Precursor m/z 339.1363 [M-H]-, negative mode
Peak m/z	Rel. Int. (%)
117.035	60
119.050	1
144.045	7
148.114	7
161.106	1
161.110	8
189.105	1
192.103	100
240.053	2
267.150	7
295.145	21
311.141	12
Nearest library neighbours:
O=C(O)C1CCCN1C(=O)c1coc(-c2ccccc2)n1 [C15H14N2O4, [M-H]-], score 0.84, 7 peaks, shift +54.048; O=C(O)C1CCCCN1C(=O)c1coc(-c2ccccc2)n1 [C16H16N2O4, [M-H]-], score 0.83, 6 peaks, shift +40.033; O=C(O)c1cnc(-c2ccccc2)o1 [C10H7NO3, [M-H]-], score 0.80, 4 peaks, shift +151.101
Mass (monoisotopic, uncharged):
340.1423
Which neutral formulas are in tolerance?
C10H25N6O3PS (-3.1 ppm), C19H20N2O4 (+3.7 ppm), C17H22F2N2OS (+4.4 ppm); 60 CHNOPSFCl formulas within 10 ppm
Anyone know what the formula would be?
C19H20N2O4
Calculated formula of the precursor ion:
C19H19N2O4-
Fragment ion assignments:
311.141 C18H19N2O3-, 295.145 C18H19N2O2-, 267.150 C17H19N2O-, 161.110 C10H13N2-, 144.045 C9H6NO-
Molecular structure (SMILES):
C1CCCC2CC(C(=O)O)N(C(=O)c3coc(-c4ccccc4)n3)C12
Which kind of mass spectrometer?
Bruker timsTOF Pro 2
Energy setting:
40 eV
CCS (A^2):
196.9
